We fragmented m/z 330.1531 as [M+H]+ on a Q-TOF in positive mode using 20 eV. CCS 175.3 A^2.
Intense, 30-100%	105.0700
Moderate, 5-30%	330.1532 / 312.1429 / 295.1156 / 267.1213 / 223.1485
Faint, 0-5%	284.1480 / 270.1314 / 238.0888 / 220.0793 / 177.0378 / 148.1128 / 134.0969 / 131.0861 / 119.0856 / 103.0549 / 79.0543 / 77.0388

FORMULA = C19H23NO2S
NAME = N-[2-(2-methylphenyl)ethyl]-2-[(3-methylphenyl)methanesulfinyl]acetamide
SMILES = O=S(CC(=O)NCCc1ccccc1C)Cc1cccc(C)c1
